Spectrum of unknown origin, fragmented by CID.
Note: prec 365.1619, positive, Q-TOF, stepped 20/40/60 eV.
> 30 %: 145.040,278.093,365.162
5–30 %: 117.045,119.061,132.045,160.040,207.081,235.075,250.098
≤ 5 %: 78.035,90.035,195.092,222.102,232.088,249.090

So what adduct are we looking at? [M+H]+
Elemental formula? C20H20N4O3
Elucidated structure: Cc1ccc(NC(=O)c2cnc3ccccn23)cc1C(=O)N1CCOCC1
Record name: N-[4-methyl-3-(morpholine-4-carbonyl)phenyl]imidazo[1,2-a]pyridine-3-carboxamide
